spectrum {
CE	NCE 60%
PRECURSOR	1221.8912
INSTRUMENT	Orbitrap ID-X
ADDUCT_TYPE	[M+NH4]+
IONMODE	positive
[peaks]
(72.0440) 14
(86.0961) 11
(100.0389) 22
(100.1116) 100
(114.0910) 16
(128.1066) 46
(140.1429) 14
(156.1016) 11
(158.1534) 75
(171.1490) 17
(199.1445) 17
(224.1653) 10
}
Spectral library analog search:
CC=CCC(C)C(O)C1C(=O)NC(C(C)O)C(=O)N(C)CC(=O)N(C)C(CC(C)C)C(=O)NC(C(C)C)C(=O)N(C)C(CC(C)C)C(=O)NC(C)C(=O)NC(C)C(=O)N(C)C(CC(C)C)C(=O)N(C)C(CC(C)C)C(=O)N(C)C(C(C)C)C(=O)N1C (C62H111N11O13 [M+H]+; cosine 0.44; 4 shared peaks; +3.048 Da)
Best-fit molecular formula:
C62H113N11O12
Formula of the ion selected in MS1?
C62H117N12O12+
Which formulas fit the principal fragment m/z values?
86.0961 C5H12N+
What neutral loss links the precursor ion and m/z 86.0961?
C57H105N11O12
Marker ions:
86.0961 = leucine/isoleucine immonium
What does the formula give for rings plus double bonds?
12
Groups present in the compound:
lactam, alcohol
Compound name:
Dihydrocyclosporin A
SMILES:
O=C1C(C(C)C)NC(=O)C(CC(C)C)N(C)C(=O)CN(C)C(=O)C(CC)NC(=O)C(C(O)C(C)CCCC)N(C)C(=O)C(C(C)C)N(C)C(=O)C(CC(C)C)N(C)C(=O)C(CC(C)C)N(C)C(=O)C(C)NC(=O)C(C)NC(=O)C(CC(C)C)N1C
